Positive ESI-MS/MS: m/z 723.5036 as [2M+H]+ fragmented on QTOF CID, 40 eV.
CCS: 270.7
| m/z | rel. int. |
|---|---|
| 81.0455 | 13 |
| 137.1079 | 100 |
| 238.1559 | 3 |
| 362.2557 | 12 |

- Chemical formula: C19H31N5O2
- Can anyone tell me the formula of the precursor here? C38H63N10O4+
- Anyone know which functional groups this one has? amide, lactam, tertiary amine, piperazine, pyrazole
- Any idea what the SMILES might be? N1C(=O)CCCCC1C(=O)N1CCN(Cc2cnn(C(C)(C)C)c2)CC1
